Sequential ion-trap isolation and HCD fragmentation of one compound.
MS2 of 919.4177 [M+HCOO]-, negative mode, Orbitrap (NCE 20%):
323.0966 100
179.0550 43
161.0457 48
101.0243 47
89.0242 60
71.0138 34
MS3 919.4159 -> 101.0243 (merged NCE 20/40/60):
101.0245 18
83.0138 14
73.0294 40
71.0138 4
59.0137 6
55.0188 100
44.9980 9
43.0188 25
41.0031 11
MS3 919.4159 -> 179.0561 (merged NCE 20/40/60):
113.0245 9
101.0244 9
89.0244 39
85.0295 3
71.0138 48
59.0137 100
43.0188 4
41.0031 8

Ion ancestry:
C43H67O21- -(C39H62O18)-> C4H5O3-
C43H67O21- -(C37H56O15)-> C6H11O6-
Deduce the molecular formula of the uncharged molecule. C42H66O19. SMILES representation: COC1C(O)C(OC2CCC3(C)C(CCC4C3CCC35COC6(COC(=O)C6)C3CCC45O)C2)OC(C)C1OC1OC(CO)C(OC2OC(CO)C(O)C(O)C2O)C(O)C1O.
